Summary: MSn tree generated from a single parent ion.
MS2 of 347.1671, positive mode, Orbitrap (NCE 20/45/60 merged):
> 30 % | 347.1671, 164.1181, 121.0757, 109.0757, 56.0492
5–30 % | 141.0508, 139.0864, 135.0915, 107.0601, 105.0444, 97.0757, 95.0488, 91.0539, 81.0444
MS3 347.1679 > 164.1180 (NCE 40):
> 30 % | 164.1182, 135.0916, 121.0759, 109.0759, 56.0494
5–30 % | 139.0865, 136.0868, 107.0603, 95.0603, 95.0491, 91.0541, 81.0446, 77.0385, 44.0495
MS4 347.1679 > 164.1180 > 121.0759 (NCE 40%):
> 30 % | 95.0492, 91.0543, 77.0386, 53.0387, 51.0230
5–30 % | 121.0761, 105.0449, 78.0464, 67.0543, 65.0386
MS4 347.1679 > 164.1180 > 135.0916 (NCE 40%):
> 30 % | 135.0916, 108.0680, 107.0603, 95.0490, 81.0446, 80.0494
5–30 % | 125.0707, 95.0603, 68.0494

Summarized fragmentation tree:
C18H21F2N4O+ -(C9H7F2NO)-> C9H14N3+ -(C2H5N)-> C7H9N2+
C18H21F2N4O+ -(C9H7F2NO)-> C9H14N3+ -(CH3N)-> C8H11N2+
Question: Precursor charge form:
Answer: [M+H]+
Question: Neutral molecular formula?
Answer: C18H20F2N4O
Question: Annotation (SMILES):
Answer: O=C(NC(c1ccccc1)C(F)F)N1CCn2nc(C3CC3)cc2C1
